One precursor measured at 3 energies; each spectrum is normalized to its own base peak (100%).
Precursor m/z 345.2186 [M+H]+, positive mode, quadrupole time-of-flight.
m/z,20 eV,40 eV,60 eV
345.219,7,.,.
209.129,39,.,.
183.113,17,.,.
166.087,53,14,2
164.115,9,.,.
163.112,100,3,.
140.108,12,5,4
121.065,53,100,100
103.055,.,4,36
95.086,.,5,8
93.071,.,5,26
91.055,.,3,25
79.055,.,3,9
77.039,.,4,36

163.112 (C11H15O+) is most intense at low collision energy but is overtaken by 121.065 (C8H9O+) at high collision energy.
{"fragments": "209.129 C11H17N2O2+, 183.113 C9H15N2O2+, 166.087 C9H12NO2+, 163.112 C11H15O+, 140.108 C8H14NO+, 121.065 C8H9O+, 103.055 C8H7+, 93.071 C7H9+", "formula": "C20H28N2O3", "smiles": "CC(C)Oc1ccc(C(C)NC(=O)N2CC3C4CCC(O4)C3C2)cc1"}
